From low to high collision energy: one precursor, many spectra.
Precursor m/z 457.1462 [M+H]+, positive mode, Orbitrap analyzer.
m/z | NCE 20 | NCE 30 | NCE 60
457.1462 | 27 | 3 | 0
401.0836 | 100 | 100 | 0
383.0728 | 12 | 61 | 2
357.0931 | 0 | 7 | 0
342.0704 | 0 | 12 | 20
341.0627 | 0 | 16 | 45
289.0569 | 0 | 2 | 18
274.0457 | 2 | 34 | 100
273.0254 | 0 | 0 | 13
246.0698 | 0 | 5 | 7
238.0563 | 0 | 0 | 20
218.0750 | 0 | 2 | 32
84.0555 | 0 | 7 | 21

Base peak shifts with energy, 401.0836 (C19H18ClN4O2S+) first, then 274.0457 (C15H13ClNS+) at the top of the ramp.
fragments	401.0836 C19H18ClN4O2S+; 383.0728 C19H16ClN4OS+; 274.0457 C15H13ClNS+; 218.0750 C11H12N3S+; 84.0555 C3H6N3+
formula	C23H25ClN4O2S
smiles	n1nc2n(c1C)-c1sc(C)c(C)c1C(c1ccc(Cl)cc1)=NC2CC(=O)OC(C)(C)C
